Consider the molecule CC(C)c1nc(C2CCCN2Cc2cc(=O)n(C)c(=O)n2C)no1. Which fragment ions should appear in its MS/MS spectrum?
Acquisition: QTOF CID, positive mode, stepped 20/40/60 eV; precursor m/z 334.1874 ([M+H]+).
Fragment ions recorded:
abundant (over 30%)	125.072, 222.124
less abundant (5 to 30%)	137.108, 153.066
low abundance (up to 5%)	70.066, 96.045, 106.066, 124.077, 165.103
Collision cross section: 178.2
